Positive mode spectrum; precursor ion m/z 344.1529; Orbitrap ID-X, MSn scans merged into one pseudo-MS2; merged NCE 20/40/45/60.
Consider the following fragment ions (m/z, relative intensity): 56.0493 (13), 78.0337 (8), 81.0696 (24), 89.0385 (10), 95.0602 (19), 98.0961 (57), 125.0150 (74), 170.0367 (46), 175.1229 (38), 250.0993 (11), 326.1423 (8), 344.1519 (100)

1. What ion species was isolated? [M+NH4]+
2. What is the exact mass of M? 326.1201
3. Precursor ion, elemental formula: C17H22N5OS+
4. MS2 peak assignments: 175.1229 C11H15N2+; 98.0961 C6H12N+; 81.0696 C6H9+
5. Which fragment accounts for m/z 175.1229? C11H15N2+
6. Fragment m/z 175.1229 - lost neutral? C6H7N3OS
7. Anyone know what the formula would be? C17H18N4OS
8. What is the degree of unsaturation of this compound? 11
9. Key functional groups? amide; nitrile; pyridine; piperidine; thiophene
10. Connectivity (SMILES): N(CC1CCN(c2ncccc2C#N)CC1)C(=O)c1cccs1
